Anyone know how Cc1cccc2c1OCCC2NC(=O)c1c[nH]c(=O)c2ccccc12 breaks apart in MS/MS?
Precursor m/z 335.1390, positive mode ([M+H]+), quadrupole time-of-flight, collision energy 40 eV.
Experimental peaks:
>30% | 128.050 / 172.040 / 189.067
5-30% | 119.086 / 144.045 / 146.061 / 147.081 / 171.056
